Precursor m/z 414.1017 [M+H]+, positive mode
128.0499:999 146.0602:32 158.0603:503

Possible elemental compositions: C21H17ClFN3O3 (+0.4 ppm), C17H18F3N5S2 (-2.8 ppm), C13H16ClN9O5 (-4.5 ppm); 218 CHNOPSFCl formulas within 10 ppm. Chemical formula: C21H17ClFN3O3. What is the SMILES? c12ccccc1ccn(CC(=O)NC1CC(=O)N(c3ccc(Cl)c(F)c3)C1)c2=O. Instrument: Bruker timsTOF Pro 2. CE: 60 eV. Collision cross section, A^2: 189.2.
